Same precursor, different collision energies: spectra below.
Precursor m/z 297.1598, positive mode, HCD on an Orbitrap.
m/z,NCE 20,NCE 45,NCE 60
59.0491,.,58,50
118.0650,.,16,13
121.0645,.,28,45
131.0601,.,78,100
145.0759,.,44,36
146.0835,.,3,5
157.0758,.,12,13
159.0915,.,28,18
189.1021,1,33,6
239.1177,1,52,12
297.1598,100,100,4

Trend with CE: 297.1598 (C18H21N2O2+) dominant early, 131.0601 (C8H7N2+) dominant late.
{"adduct": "[M+H]+", "fragments": "239.1177 C15H15N2O+, 189.1021 C11H13N2O+, 159.0915 C10H11N2+, 157.0758 C10H9N2+, 145.0759 C9H9N2+, 131.0601 C8H7N2+, 121.0645 C8H9O+, 59.0491 C3H7O+", "formula": "C18H20N2O2", "smiles": "COCCn1c(Cc2ccc(OC)cc2)nc2ccccc21"}
